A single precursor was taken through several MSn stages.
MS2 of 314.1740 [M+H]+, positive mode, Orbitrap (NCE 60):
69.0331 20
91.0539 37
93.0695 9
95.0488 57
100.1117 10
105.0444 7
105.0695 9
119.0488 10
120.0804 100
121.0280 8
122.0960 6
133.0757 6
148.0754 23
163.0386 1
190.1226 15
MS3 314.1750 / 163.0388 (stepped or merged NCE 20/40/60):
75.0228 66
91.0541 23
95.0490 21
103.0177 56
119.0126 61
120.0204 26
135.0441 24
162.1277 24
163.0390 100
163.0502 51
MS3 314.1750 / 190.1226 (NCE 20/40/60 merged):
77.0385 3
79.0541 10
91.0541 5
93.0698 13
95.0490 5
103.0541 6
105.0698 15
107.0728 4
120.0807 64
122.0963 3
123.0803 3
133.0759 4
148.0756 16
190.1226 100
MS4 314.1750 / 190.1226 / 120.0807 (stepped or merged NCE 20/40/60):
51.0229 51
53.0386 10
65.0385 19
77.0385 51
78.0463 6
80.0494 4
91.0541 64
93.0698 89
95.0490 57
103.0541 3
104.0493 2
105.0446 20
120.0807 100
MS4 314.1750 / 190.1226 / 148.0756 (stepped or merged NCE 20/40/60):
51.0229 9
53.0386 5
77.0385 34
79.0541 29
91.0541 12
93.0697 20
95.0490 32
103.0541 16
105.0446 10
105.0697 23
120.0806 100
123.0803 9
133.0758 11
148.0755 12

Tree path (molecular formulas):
C19H24NO3+, minus C7H8O2 gives C12H16NO+, minus C4H6O gives C8H10N+
C19H24NO3+, minus C7H8O2 gives C12H16NO+, minus C3H6 gives C9H10NO+
{"formula": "C19H23NO3", "smiles": "COc1ccccc1OCCCC(=O)Nc1ccc(C)c(C)c1", "name": "N-(3,4-dimethylphenyl)-4-(2-methoxyphenoxy)butanamide"}
